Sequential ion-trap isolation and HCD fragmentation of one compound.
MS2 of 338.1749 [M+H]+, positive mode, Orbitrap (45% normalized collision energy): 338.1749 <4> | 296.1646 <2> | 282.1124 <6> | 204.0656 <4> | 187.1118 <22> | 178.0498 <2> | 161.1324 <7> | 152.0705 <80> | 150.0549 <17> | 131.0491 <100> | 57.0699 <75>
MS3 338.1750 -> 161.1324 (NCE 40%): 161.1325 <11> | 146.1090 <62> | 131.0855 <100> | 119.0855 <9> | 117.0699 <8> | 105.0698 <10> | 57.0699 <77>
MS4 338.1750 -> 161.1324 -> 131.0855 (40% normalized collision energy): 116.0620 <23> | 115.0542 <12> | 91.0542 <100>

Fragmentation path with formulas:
C21H24NO3+ -(C9H7NO3)-> C12H17+ -(C2H6)-> C10H11+
Q: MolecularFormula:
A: C21H23NO3
Q: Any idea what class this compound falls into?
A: Cinnamic acids and derivatives / Cinnamic acid amides
Q: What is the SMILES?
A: CC(C)(C)c1ccc(C=CC(=O)Nc2ccc3c(c2)OCCO3)cc1
